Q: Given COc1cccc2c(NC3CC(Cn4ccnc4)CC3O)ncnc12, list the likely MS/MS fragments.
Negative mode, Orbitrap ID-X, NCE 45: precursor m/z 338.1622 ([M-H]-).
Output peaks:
strong (>30%): 174.0667 159.0432 67.0296
medium (5-30%): 186.0665 160.0510 83.0496
weak (<5%): 323.1374
